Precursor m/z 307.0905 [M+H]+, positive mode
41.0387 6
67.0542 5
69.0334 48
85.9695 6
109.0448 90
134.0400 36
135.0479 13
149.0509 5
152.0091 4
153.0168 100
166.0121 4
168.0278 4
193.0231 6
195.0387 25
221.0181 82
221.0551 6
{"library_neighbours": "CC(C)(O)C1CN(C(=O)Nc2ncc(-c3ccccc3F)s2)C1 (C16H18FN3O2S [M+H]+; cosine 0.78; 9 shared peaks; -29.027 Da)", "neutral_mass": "306.0838", "formula": "C15H15FN2O2S", "fragments": "221.0551 C11H10FN2S+; 221.0181 C10H6FN2OS+; 195.0387 C9H8FN2S+; 193.0231 C9H6FN2S+; 109.0448 C7H6F+; 69.0334 C4H5O+; 67.0542 C5H7+; 41.0387 C3H5+", "smiles": "CC1OCCC1C(=O)Nc1ncc(-c2ccc(F)cc2)s1", "instrument": "Orbitrap ID-X", "collision_energy": "NCE 60"}
